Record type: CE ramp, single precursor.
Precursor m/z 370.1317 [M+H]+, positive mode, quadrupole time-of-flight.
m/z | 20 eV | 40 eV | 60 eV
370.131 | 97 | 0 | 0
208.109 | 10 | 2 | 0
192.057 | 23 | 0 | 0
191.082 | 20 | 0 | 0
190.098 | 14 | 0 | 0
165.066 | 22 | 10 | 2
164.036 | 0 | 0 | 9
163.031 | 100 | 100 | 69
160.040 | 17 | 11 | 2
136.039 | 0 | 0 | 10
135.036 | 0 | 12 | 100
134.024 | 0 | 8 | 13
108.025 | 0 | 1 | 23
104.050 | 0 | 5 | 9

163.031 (C8H4FN2O+) dominates at low energy and 135.036 (C7H4FN2+) at high energy.
{"formula": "C18H16FN5O3", "smiles": "CNC(=O)c1ncoc1C1C2CC1N(C(=O)c1cc(F)cc3[nH]cnc13)C2"}
